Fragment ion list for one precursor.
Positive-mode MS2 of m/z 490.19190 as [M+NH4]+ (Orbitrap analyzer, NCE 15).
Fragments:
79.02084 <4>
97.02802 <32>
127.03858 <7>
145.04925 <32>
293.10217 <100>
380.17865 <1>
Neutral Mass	472.1581
Formula	C21H28O12
Class	Cinnamic acid esters
Groups	ester, alcohol, glycoside, benzene ring
Smiles	O=C(C=Cc1ccccc1)OC1C(CO)OC(CO)(OC2OC(CO)C(O)C(O)C2O)C1O
